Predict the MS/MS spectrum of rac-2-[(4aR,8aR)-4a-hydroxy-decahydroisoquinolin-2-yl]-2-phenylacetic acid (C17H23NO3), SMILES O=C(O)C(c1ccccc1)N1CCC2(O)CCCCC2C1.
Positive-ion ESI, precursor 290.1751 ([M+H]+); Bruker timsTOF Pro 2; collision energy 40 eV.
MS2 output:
m/z                   relative abundance    ion
=================================================================
135.0444              1.00                  C8H7O2+
107.0493              0.95                  C7H7O+
138.1281              0.77                  C9H16N+
79.0542               0.73                  C6H7+
136.1123              0.23                  C9H14N+
109.1014              0.20                  C8H13+
77.0387               0.17                  C6H5+
137.1195              0.16                  C9H15N+
244.1693              0.15                  C16H22NO+
118.0657              0.10                  C8H8N+
154.1236              0.09                  C9H16NO+
67.0542               0.08                  C5H7+
108.0812              0.08                  C7H10N+
164.0711              0.07                  C9H10NO2+
290.1753              0.07                  C17H24NO3+
109.0882              0.05                  C7H11N+
